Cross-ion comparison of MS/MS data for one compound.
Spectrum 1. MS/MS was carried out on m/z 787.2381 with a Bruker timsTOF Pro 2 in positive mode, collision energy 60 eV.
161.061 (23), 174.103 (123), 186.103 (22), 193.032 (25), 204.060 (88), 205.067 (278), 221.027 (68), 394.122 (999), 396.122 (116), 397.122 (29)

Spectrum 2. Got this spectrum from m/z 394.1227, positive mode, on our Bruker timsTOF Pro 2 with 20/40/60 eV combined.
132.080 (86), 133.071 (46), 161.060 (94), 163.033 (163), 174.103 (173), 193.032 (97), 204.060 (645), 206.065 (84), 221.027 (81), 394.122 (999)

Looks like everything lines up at 393.1154 from 787.2381 as [2M+H]+, 393.1154 from 394.1227 as [M+H]+ neutral.
Question: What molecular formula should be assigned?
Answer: C21H19N3O3S
Question: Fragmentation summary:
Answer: from the [M+H]+ precursor, 221.027 C11H9O3S+; 204.060 C10H10N3S+; 193.032 C10H9O2S+; 174.103 C10H12N3+; 161.060 C10H9O2+
Question: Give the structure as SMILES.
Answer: COc1ccc2c(CSc3nnc(C)n3-c3ccc(C)cc3)cc(=O)oc2c1
Question: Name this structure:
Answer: 7-methoxy-4-({[5-methyl-4-(4-methylphenyl)-4H-1,2,4-triazol-3-yl]sulfanyl}methyl)-2H-chromen-2-one
